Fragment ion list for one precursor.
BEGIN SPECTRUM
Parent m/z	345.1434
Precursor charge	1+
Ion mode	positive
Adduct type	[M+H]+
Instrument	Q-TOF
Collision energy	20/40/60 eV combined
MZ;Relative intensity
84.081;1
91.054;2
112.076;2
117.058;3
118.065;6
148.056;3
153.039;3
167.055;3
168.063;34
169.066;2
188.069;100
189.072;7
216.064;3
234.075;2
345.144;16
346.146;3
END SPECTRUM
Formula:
C16H19F3N2O3
Inferred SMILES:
CC(C)(C(=O)N1CCCC(C(=O)O)C1)c1cccc(C(F)(F)F)n1
